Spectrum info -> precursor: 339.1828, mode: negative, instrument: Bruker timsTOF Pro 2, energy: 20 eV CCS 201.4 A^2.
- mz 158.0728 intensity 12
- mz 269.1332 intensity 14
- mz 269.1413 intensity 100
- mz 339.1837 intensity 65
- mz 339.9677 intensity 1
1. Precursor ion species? [M-H]-
2. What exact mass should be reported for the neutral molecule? 340.1899
3. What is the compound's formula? C19H24N4O2
4. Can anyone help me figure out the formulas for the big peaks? 269.1413 C15H17N4O-; 158.0728 C9H8N3-
5. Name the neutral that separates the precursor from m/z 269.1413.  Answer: C4H6O
6. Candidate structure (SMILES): CCCC(=O)N1CCCCC1C(=O)Nc1ccc(-c2ncc[nH]2)cc1
